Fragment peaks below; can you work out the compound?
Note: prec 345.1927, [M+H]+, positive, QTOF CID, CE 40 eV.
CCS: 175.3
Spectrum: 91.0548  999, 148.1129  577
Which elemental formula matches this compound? C18H24N4O3. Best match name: 2-[benzyl(methyl)amino]-1-[2-(5-methyl-1,3,4-oxadiazol-2-yl)morpholin-4-yl]propan-1-one. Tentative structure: Cc1nnc(C2CN(C(=O)C(C)N(C)Cc3ccccc3)CCO2)o1.
